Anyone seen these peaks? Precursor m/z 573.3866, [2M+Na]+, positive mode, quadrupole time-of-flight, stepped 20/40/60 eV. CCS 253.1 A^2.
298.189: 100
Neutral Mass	275.1998
Formula	C16H25N3O
Precursor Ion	C32H50N6NaO2+
Fragments	298.189 C16H25N3NaO+
